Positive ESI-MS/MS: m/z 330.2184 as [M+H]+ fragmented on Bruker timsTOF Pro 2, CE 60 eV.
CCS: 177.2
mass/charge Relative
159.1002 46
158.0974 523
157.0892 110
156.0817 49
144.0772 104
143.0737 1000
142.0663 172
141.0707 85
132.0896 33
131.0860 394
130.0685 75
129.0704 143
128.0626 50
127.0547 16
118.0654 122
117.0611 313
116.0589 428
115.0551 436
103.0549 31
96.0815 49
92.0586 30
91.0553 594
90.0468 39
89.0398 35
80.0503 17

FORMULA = C19H27N3O2
SMILES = CNC(=O)CC1(O)CCCN(Cc2ccccc2C(C)(C)C#N)C1
